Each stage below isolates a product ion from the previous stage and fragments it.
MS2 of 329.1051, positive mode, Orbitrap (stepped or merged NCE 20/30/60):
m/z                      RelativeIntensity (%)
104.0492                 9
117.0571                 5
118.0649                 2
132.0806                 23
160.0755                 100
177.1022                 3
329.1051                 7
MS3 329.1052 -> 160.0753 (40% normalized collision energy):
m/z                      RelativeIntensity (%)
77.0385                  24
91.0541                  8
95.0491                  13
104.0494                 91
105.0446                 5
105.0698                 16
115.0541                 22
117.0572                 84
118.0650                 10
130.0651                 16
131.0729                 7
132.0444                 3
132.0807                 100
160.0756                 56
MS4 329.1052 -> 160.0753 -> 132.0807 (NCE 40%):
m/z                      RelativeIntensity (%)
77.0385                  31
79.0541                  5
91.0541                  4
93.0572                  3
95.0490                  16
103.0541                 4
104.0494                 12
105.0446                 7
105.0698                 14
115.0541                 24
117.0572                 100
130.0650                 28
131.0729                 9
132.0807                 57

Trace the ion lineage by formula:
C18H18ClN2O2+ -(C8H8ClNO)-> C10H10NO+ -(CO)-> C9H10N+
ADDUCT: [M+H]+
FORMULA: C18H17ClN2O2
SMILES: O=C(Cc1ccc(Cl)cc1)NC1CC(=O)N(c2ccccc2)C1
